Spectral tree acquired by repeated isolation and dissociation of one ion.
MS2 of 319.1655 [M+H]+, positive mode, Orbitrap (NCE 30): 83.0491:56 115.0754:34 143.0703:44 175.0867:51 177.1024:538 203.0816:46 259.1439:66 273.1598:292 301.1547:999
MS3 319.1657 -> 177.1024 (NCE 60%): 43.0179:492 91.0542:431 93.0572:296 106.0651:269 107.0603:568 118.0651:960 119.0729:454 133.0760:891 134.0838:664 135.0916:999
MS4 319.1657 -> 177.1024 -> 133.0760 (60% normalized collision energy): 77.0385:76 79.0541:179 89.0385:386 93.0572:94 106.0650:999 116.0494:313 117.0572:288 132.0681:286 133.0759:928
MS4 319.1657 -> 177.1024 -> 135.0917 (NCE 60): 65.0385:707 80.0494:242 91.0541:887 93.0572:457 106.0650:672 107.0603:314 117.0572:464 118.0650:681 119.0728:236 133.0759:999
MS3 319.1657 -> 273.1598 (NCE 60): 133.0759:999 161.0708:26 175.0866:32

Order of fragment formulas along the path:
C17H23N2O4+ -(C7H10O3)-> C10H13N2O+ -(C2H4O)-> C8H9N2+
C17H23N2O4+ -(C7H10O3)-> C10H13N2O+ -(C2H2O)-> C8H11N2+
C17H23N2O4+ -(CH2O2)-> C16H21N2O2+
FORMULA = C17H22N2O4
SMILES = CC(=O)N1CCc2cc(NC(=O)CC(C)(C)CC(=O)O)ccc21
NAME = 5-[(1-acetyl-2,3-dihydro-1H-indol-5-yl)amino]-3,3-dimethyl-5-oxopentanoic acid
